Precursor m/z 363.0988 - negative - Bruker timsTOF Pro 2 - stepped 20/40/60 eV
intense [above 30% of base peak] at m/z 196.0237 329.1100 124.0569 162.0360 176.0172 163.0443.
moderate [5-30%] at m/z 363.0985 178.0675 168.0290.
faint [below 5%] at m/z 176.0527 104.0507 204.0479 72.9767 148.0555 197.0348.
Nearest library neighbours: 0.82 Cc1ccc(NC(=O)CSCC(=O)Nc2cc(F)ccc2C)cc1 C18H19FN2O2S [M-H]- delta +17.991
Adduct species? [M-H]-
Formula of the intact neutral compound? C18H18F2N2O2S
Fragment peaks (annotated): 196.0237 C9H7FNOS-, 176.0172 C9H6NOS-, 124.0569 C7H7FN-
Which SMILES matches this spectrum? Cc1ccc(NC(=O)CSCC(=O)Nc2ccc(C)c(F)c2)cc1F
